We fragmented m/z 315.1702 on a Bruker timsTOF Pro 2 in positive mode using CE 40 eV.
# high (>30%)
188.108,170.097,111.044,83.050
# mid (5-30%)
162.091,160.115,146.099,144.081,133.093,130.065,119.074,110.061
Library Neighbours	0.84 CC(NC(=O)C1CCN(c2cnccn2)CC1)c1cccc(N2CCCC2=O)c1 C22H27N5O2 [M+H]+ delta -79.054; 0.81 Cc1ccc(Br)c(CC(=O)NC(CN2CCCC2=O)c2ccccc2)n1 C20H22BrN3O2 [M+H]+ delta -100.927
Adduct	[M+H]+
Neutral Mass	314.1630
Formula	C18H22N2O3
Groups	lactam; alcohol; secondary amine; benzene ring; furan
Name	1-{3-[1-({[5-(hydroxymethyl)furan-2-yl]methyl}amino)ethyl]phenyl}pyrrolidin-2-one
Smiles	CC(NCc1ccc(CO)o1)c1cccc(N2CCCC2=O)c1
